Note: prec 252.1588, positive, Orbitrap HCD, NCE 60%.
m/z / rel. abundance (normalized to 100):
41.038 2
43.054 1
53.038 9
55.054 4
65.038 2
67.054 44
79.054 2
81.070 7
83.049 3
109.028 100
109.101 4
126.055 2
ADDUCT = [M+H]+
FORMULA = C14H21NO3
RDBE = 5
SMILES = Cc1ccc(C(=O)NCC2(O)CCCCCC2)o1
